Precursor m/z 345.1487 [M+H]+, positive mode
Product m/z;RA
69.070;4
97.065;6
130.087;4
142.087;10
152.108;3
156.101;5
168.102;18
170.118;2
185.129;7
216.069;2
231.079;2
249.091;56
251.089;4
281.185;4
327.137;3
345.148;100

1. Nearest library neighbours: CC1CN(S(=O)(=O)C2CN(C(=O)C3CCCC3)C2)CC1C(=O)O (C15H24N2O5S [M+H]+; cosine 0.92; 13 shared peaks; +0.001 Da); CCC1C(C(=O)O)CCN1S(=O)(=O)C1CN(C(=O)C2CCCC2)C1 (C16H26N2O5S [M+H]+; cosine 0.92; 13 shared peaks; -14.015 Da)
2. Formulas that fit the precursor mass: C15H24N2O5S (+2.4 ppm), C8H19ClF2N10O (+4.2 ppm), C12H28N2O5S2 (-7.4 ppm), C18H26F2S2 (-8.6 ppm); 70 CHNOPSFCl formulas within 10 ppm
3. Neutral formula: C15H24N2O5S
4. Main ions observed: 249.091 C9H17N2O4S+; 152.108 C9H14NO+; 130.087 C6H12NO2+; 97.065 C6H9O+; 69.070 C5H9+
5. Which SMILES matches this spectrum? O=C(O)C1CCCN(S(=O)(=O)C2CN(C(=O)C3CCCC3)C2)C1
6. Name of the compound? (3R)-1-[(1-cyclopentanecarbonylazetidin-3-yl)sulfonyl]piperidine-3-carboxylic acid
7. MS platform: Bruker timsTOF Pro 2
8. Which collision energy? 20 eV
9. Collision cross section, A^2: 179.2
